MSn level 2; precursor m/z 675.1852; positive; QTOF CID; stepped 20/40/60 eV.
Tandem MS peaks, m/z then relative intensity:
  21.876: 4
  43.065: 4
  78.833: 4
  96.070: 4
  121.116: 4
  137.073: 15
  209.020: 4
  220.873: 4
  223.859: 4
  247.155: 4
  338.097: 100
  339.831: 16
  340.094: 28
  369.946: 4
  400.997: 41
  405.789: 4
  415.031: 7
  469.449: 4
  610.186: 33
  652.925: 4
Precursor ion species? [2M+H]+. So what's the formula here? C15H16FN3O3S. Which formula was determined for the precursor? C30H33F2N6O6S2+. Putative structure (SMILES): c1cc(F)c2ccncc2c1C(=O)N1CCC(CS(N)(=O)=O)C1. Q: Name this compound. [1-(5-fluoroisoquinoline-8-carbonyl)pyrrolidin-3-yl]methanesulfonamide.
